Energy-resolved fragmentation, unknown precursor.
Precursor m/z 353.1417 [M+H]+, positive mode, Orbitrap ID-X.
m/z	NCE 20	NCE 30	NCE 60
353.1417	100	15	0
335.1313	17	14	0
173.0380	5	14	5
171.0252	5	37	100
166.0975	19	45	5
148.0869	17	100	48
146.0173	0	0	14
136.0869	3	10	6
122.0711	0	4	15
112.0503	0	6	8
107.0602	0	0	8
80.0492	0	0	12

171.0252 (C8H5F2O2+) becomes the base peak at high energy, while 353.1417 (C16H19F2N4O3+) holds that role at low energy.
Fragments: 335.1313 C16H17F2N4O2+, 171.0252 C8H5F2O2+, 166.0975 C8H12N3O+, 148.0869 C8H10N3+, 122.0711 C6H8N3+, 80.0492 C5H6N+
Formula: C16H18F2N4O3
Smiles: COc1ccc(F)c(C(=O)NCC2CCC(c3n[nH]c(C)n3)O2)c1F
Name: 2,6-difluoro-3-methoxy-N-{[(2R,5S)-5-(3-methyl-1H-1,2,4-triazol-5-yl)oxolan-2-yl]methyl}benzamide
